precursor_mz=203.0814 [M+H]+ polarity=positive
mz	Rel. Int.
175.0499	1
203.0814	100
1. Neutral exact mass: 202.0742
2. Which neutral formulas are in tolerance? C11H10N2O2 (-0.5 ppm), C8H14ClF3 (+2.5 ppm), C6H11ClN6 (+3.7 ppm)
3. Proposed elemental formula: C11H10N2O2
4. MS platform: Orbitrap ID-X
5. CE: NCE 20
